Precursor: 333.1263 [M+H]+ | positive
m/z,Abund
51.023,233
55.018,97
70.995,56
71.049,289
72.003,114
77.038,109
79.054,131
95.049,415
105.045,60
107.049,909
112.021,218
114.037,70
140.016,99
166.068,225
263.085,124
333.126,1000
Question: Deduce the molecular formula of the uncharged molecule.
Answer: C17H20N2O3S
Question: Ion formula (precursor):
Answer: C17H21N2O3S+
Question: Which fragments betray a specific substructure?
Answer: 77.038 = phenyl
Question: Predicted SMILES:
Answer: Cc1nc(C2CCCOC2)sc1C(=O)NCc1cccc(O)c1
Question: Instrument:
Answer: Orbitrap ID-X, MSn scans merged into one pseudo-MS2
Question: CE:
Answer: merged NCE 20/40/45/60
